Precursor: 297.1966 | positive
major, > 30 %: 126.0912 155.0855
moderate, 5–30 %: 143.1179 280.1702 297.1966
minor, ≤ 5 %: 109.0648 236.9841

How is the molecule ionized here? [M+H]+
Formula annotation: C19H24N2O
Formula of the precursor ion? C19H25N2O+
Loss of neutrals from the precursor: H3N (ammonia) to 280.1702
Tentative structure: c1ccc2ccccc2c1C(C)NC(=O)C1CCCC1CN
MS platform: Orbitrap ID-X
CE: NCE 20
